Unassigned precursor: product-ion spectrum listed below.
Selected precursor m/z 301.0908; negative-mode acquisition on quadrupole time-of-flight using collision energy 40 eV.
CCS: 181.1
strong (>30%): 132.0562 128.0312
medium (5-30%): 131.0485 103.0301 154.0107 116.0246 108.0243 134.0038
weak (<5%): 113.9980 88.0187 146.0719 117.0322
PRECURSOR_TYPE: [M-H]-. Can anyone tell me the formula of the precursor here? C15H11F2N4O-. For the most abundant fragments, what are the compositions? 154.0107 C7H2F2NO-; 132.0562 C7H6N3-; 128.0312 C6H4F2N-; 116.0246 C6H2N3-; 103.0301 C6H3N2-. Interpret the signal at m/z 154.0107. C7H2F2NO-. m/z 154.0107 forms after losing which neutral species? C8H9N3. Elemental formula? C15H12F2N4O. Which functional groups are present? amide; aniline nitrogen; nitrile; benzene ring; pyridine; aryl fluoride. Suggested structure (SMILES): CN(CC(=O)Nc1cc(F)cc(F)c1)c1ncccc1C#N.
